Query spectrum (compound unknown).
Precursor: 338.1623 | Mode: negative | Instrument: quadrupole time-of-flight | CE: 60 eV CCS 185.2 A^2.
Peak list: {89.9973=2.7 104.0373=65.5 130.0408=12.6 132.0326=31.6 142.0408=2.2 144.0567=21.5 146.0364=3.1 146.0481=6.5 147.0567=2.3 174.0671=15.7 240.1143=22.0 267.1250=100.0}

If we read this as [M-H]-, the neutral should be 338.1623 + 1.0073 = 339.1696 Da.
Mass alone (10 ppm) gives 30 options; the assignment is C18H21N5O2, error +0.2 ppm, RDBE 11.
Going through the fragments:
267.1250 C15H15N4O-, loss of C3H5NO
240.1143 C14H14N3O-, loss of C4H6N2O
174.0671 C9H8N3O-, loss of C9H12N2O
146.0364 C7H4N3O-, loss of C11H16N2O
144.0567 C8H6N3-, loss of C10H14N2O2
130.0408 C7H4N3-, loss of C11H16N2O2
104.0373 C6H4N2-, loss of C12H16N3O2
Conclusion: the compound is CCc1nnc(C23CCCC2CN(C(=O)c2cc(C#N)[nH]c2C)C3)o1, formula C18H21N5O2.
